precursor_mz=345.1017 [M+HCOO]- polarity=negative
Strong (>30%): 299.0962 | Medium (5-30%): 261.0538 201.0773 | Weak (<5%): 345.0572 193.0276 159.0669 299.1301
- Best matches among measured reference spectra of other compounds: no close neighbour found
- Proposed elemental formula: C15H16N4OS
- Count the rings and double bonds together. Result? 10
- Resolved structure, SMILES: CC(O)(CNc1ncnc2cnccc12)Cc1ccsc1
- MS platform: Orbitrap ID-X
- Energy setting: NCE 20%
